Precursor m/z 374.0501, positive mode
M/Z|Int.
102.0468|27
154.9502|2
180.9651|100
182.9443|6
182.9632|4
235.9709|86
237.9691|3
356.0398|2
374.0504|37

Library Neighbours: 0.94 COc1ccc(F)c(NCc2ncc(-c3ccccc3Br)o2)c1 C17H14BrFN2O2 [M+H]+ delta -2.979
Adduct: [M+H]+
Formula: C17H16BrN3O2
Groups: alcohol; benzene ring; pyrazole; aryl bromide
Smiles: OC1CCc2cnn(Cc3ncc(-c4cccc(Br)c4)o3)c2C1
Instrument: Bruker timsTOF Pro 2
Collision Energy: 20/40/60 eV combined
Ccs: 187.4
